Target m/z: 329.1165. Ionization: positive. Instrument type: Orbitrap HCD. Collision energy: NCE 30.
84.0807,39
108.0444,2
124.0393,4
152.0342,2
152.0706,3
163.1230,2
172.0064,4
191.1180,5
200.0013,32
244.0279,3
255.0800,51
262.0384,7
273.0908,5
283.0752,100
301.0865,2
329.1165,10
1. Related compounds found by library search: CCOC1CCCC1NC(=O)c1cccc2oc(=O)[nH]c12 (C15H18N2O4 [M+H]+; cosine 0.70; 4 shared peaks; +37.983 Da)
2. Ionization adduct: [M+H]+
3. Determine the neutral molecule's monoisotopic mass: 328.1093
4. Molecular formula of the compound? C14H20N2O5S
5. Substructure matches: ester; sulfonamide; pyridine; piperidine
6. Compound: ETHYL 2-[2-OXO-5-(PIPERIDINE-1-SULFONYL)-1,2-DIHYDROPYRIDIN-1-YL]ACETATE
7. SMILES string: C(C(=O)OCC)n1cc(S(=O)(=O)N2CCCCC2)ccc1=O
